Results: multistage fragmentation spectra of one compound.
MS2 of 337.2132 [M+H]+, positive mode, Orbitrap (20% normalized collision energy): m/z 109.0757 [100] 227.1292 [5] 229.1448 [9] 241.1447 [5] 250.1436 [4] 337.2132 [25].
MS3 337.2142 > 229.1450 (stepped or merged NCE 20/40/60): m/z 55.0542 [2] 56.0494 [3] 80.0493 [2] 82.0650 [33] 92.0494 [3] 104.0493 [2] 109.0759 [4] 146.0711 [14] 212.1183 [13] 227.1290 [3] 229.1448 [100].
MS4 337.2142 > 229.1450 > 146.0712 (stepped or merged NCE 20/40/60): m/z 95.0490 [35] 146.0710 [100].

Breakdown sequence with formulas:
C19H25N6+ -(C6H8N2)-> C13H17N4+ -(C5H9N)-> C8H8N3+
1. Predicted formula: C19H24N6
2. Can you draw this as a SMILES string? Cc1c(CN2CCC(c3nncn3-c3ccccc3)CC2)cnn1C
